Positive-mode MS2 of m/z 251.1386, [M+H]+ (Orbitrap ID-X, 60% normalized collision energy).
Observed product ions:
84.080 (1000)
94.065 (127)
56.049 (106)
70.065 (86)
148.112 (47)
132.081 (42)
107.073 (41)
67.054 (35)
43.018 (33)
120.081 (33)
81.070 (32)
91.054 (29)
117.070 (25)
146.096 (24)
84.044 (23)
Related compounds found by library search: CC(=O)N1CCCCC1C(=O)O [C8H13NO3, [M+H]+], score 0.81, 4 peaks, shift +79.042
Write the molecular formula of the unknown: C13H18N2O3
Peak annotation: 148.112 C10H14N+, 94.065 C6H8N+, 84.080 C5H10N+, 70.065 C4H8N+, 56.049 C3H6N+
Are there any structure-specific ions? 84.080 = tetrahydropyridinium (piperidine type)
Putative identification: 5-(1-acetylpiperidin-2-yl)-1-methyl-1H-pyrrole-2-carboxylic acid
Top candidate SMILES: CC(=O)N1CCCCC1c1ccc(C(=O)O)n1C
